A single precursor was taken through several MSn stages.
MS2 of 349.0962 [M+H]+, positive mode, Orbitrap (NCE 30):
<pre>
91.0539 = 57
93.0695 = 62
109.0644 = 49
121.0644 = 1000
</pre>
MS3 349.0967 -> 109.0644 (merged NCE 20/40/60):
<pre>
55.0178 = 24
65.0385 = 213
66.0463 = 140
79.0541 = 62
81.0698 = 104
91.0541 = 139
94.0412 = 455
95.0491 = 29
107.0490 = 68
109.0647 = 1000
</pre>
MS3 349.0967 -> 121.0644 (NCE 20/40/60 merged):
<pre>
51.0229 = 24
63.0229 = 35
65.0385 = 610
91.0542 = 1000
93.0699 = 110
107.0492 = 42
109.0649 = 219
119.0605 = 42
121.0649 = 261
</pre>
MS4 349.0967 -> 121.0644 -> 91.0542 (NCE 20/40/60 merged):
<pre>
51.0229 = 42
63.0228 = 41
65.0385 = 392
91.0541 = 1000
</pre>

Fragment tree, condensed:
C15H17N4O4S+ -(C8H8N4O3S)-> C7H9O+
C15H17N4O4S+ -(C7H8N4O3S)-> C8H9O+ -(CH2O)-> C7H7+
Neutral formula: C15H16N4O4S
Structure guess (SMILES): COc1ccccc1Cn1cnc2c(c(S(C)(=O)=O)nn2C)c1=O
Identified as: 3-methanesulfonyl-5-[(2-methoxyphenyl)methyl]-1-methyl-1H,4H,5H-pyrazolo[3,4-d]pyrimidin-4-one
